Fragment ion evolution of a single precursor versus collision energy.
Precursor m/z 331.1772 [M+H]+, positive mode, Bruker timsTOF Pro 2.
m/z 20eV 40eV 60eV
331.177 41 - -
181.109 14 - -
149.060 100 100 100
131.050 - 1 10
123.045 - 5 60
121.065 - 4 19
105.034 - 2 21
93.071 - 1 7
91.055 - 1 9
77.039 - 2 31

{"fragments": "181.109 C8H13N4O+, 149.060 C9H9O2+, 123.045 C7H7O2+, 121.065 C8H9O+, 105.034 C7H5O+, 77.039 C6H5+", "formula": "C17H22N4O3", "smiles": "COC1CC(c2nc(C)n[nH]2)N(Cc2ccc3c(c2)OCCO3)C1", "name": "5-[(2S,4R)-1-[(2,3-dihydro-1,4-benzodioxin-6-yl)methyl]-4-methoxypyrrolidin-2-yl]-3-methyl-1H-1,2,4-triazole"}
